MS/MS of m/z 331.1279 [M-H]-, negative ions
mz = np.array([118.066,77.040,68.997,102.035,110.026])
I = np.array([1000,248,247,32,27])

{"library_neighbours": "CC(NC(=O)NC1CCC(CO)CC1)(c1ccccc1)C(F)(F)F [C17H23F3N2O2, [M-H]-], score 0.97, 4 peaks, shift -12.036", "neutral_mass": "332.1348", "formula": "C15H19F3N2O3", "fragments": "118.066 C8H8N-, 68.997 CF3-", "smiles": "COC1COCC1NC(=O)NC(C)(c1ccccc1)C(F)(F)F", "instrument": "Bruker timsTOF Pro 2", "collision_energy": "40 eV", "ccs": "171.4"}
